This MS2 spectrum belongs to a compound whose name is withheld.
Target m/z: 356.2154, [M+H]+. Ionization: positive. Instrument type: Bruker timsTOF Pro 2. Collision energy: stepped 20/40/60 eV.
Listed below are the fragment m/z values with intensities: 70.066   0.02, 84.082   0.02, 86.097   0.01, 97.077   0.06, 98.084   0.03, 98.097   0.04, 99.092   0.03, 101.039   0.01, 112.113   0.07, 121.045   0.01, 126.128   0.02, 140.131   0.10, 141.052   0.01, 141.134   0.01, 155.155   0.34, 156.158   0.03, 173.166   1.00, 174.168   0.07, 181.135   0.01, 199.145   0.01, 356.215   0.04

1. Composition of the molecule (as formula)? C18H27F2N3O2
2. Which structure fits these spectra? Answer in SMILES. CC(C)(O)CN1CCN(C(=O)NCCc2cc(F)ccc2F)C(C)C1
